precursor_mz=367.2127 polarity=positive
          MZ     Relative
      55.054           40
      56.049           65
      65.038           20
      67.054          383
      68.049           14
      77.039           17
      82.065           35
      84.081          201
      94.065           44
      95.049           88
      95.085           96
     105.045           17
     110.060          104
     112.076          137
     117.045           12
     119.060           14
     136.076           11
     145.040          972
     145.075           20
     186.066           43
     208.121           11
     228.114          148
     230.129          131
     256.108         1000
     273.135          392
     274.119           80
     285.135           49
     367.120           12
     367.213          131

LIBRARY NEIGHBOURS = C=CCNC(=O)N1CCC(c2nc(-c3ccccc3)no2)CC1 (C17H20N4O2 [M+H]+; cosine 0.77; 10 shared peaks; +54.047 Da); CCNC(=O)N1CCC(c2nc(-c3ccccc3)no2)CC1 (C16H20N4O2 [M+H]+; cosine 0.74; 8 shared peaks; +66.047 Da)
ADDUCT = [M+H]+
CANDIDATE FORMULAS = C21H26N4O2 (-0.4 ppm), C14H26N10S (-2.3 ppm), C18H32F2O3S (+3.8 ppm); 20 CHNOPSFCl formulas within 5 ppm
FORMULA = C21H26N4O2
FRAGMENTS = 273.135 C14H17N4O2+; 256.108 C14H14N3O2+; 145.040 C8H5N2O+
RDBE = 11
SMILES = O=C(NCCC1=CCCC1)N1CCC(c2nc(-c3ccccc3)no2)CC1
INSTRUMENT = Orbitrap ID-X
COLLISION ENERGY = NCE 20/30/60 merged
